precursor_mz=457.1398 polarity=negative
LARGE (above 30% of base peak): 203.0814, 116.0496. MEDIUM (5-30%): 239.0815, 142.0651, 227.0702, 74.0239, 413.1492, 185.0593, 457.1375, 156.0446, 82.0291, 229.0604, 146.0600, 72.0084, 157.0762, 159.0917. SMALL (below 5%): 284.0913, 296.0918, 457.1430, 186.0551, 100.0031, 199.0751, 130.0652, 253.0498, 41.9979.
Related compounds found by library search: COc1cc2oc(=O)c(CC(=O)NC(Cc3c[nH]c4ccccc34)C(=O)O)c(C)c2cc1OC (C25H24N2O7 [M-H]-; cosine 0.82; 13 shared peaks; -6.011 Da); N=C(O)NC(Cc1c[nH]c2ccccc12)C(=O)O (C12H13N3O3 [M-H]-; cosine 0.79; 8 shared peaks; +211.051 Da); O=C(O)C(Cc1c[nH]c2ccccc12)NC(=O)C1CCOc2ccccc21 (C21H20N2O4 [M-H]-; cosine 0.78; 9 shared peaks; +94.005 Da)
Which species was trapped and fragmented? [M-H]-
Which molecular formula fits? C26H22N2O6
2D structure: Cc1coc2cc3oc(=O)c(CC(=O)NC(Cc4c[nH]c5ccccc45)C(=O)O)c(C)c3cc12
Compound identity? EiM07-29544
Instrument: Orbitrap ID-X
Collision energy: stepped or merged NCE 20/30/60
